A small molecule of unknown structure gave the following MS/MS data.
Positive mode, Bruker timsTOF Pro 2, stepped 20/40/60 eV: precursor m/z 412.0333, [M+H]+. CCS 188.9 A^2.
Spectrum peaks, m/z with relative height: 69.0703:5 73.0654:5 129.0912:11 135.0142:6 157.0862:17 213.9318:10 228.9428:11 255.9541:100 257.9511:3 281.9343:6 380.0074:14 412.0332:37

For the [M+H]+ case the neutral comes to 412.0333 - 1.0073 = 411.0260 Da.
Allowing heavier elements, C16H18BrN3O3S fits at +1.9 ppm (RDBE 9).
Subformula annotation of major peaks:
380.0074 C15H15BrN3O2S+, loss of methanol (CH4O)
281.9343 C9H5BrN3OS+, loss of C7H14O2
255.9541 C8H7BrN3S+, loss of C8H12O3
157.0862 C8H13O3+, loss of C8H6BrN3S
129.0912 C7H13O2+, loss of C9H6BrN3OS
73.0654 C4H9O+, loss of C12H10BrN3O2S
69.0703 C5H9+, loss of C11H10BrN3O3S
Structure: C(=O)(CC(C)(C)CC(=O)OC)Nc1nc(-c2ccc(Br)cn2)cs1 (C16H18BrN3O3S).
